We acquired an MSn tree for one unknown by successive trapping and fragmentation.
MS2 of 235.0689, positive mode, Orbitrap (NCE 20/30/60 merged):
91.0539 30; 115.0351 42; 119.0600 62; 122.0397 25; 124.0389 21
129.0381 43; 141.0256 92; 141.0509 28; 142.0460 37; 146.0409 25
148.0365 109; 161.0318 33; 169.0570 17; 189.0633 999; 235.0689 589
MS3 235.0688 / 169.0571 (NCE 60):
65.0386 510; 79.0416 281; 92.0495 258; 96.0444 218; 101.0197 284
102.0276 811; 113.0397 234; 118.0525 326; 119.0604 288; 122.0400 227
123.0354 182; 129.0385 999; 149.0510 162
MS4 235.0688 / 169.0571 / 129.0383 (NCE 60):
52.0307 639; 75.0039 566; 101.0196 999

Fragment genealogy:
C9H10F3N2O2+, minus CH3FO2 gives C8H7F2N2+, minus C2H2N gives C6H5F2N+
{"adduct": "[M+H]+", "formula": "C9H9F3N2O2", "smiles": "O=C(O)Cn1nc(C(F)(F)F)c2c1CCC2"}
